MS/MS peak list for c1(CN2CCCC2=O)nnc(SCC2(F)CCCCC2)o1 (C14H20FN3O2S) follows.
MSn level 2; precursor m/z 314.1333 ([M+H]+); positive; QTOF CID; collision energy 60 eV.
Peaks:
#mz,abundance,assignment
98.0606,1.00,C5H8NO+
70.0662,0.39,C4H8N+
95.0864,0.26,C7H11+
69.0344,0.16,C4H5O+
67.0554,0.12,C5H7+
93.0706,0.10,
68.0504,0.06,C4H6N+
77.0395,0.06,
95.0613,0.04,
91.0550,0.04,
123.0565,0.03,
79.0556,0.03,
CCS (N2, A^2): 173.7
